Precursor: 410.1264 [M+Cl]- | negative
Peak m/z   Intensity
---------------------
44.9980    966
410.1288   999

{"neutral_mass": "375.1570", "candidate_formulas": "C17H21F4N3O2 (0.0 ppm), C14H31ClNO6P (-2.0 ppm), C13H28F2N3O3PS (+3.4 ppm), C15H26F4NO3P (-4.4 ppm); 44 CHNOPSFCl formulas within 5 ppm", "formula": "C17H21F4N3O2", "smiles": "FC(F)(F)c1cc(F)ccc1CNC(=O)N1CCC(CNC(C)=O)CC1", "instrument": "Orbitrap ID-X", "collision_energy": "NCE 15%"}
